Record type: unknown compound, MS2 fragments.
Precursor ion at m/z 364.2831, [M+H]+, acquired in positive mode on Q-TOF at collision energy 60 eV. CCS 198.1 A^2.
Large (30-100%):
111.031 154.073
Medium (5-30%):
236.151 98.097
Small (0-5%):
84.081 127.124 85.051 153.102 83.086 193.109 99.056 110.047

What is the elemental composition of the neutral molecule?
C18H33N7O
Notes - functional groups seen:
tertiary amine; urea; piperidine
Structure, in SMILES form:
CN(C)C1CCN(CCNC(=O)Nc2ncn(C3CCCCC3)n2)CC1
